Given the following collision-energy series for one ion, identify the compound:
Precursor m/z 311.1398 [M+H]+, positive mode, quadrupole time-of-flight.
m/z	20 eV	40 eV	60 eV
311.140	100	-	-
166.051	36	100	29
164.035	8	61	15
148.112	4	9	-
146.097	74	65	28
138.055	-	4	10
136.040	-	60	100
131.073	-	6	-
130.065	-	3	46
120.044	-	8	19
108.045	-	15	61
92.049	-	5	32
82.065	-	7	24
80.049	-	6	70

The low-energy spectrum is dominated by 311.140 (C18H19N2O3+), the high-energy spectrum by 136.040 (C7H6NO2+).
Q: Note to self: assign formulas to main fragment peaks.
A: 166.051 C8H8NO3+, 164.035 C8H6NO3+, 146.097 C10H12N+, 136.040 C7H6NO2+, 130.065 C9H8N+, 120.044 C7H6NO+, 108.045 C6H6NO+, 92.049 C6H6N+
Q: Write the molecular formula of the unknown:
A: C18H18N2O3
Q: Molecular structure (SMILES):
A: Cc1ncc(C(=O)O)cc1C(=O)N1Cc2ccccc2C(C)C1
